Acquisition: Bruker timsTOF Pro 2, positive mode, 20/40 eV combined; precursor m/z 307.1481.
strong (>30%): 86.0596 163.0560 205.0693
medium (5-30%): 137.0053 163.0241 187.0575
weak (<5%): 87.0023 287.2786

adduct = [M+H]+
formula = C16H22N2O2S
smiles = CC(C)=CCSc1ccccc1C(=O)NCCCC(N)=O
